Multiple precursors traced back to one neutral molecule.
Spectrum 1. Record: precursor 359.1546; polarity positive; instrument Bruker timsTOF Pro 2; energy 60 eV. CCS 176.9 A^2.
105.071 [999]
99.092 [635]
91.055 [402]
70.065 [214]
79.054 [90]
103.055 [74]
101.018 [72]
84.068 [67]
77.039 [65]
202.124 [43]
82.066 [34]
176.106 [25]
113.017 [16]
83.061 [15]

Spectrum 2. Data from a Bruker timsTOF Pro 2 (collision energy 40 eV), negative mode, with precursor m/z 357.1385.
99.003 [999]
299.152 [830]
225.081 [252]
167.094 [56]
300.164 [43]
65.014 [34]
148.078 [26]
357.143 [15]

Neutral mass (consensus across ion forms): 358.1473 from 359.1546 as [M+H]+, 358.1458 from 357.1385 as [M-H]-
FORMULA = C18H22N4O2S
FRAGMENTS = from the [M-H]- precursor, 225.081 C9H13N4OS-; 99.003 C3H3N2S-; 65.014 C3HN2-
NAME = 2-[4-(3-phenylpropanoyl)piperazin-1-yl]-N-(1,3-thiazol-2-yl)acetamide
SMILES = O=C(CN1CCN(C(=O)CCc2ccccc2)CC1)Nc1nccs1
